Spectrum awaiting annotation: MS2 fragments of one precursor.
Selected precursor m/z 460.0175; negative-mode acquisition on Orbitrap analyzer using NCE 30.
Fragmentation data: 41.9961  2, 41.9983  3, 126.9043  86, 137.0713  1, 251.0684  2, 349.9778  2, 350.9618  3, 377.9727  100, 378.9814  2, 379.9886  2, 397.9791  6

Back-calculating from [M-H]-, 460.0175 + 1.0073 yields a neutral mass of 461.0248 Da.
Elemental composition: C16H17FIN3O4, 0.0 ppm, RDBE 9.
Taking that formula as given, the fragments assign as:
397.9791 C14H10FIN3O2-, loss of C2H6O2
377.9727 C14H9IN3O2-, loss of C2H7FO2
126.9043 I-, loss of C16H16FN3O4; iodide
41.9983 CNO-, loss of C15H16FIN2O3; cyanate
Putative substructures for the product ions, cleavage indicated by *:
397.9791 *NC(=O)c1cc(C)c(=O)n(C)c1Nc1ccc(I)cc1F
377.9727 *NC(=O)c1cc(C)c(=O)n(C)c1Nc1ccc(I)cc1*
So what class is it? Organoheterocyclic compounds > Pyridines and derivatives > Pyridinecarboxylic acids and derivatives
Conclusion: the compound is Cc1cc(C(=O)NOCCO)c(Nc2ccc(I)cc2F)n(C)c1=O, formula C16H17FIN3O4.
